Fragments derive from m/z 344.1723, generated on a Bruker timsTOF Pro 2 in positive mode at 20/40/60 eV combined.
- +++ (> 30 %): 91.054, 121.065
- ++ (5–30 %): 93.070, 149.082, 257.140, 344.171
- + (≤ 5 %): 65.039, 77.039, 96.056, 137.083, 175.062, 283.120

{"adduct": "[M+H]+", "formula": "C17H21N5O3", "fragments": "257.140 C14H17N4O+, 149.082 C7H9N4+, 121.065 C8H9O+, 93.070 C7H9+, 91.054 C7H7+, 65.039 C5H5+", "diagnostic_ions": "91.054 = benzyl/tropylium, 77.039 = phenyl", "smiles": "COc1ccccc1CN(CCO)C(=O)Nc1ccn(CCC#N)n1"}
